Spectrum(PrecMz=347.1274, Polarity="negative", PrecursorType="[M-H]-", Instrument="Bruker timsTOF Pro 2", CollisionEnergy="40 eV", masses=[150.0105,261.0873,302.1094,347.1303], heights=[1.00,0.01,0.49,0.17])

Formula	C17H21ClN4O2
Smiles	CC1C(NC(=O)c2cc3cc(Cl)ccc3[nH]2)CCCN1CC(N)=O
